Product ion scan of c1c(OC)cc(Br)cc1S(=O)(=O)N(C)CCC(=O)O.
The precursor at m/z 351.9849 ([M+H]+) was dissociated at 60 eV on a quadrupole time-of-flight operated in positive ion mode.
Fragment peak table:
# Medium, 5–30 %
77.0386
# Tall, > 30 %
78.0462 154.9492 169.9368 184.9599
Ion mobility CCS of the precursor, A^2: 165.4
